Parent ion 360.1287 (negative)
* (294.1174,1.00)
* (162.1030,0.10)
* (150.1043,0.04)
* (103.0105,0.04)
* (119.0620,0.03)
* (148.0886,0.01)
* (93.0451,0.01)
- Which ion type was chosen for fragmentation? [M+HCOO]-
- Molecular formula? C13H16F3N5O
- Fragment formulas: 294.1174 C13H14F2N5O-; 162.1030 C9H12N3-; 103.0105 C3HF2N2-
- What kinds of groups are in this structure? tertiary amine, piperidine, imidazole, trifluoromethyl
- Structure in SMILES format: FC(F)(F)Cc1noc(CN2CCC(c3ncc[nH]3)CC2)n1
- MS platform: Bruker timsTOF Pro 2
- Energy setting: stepped 20/40/60 eV
- Collision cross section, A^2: 194.8
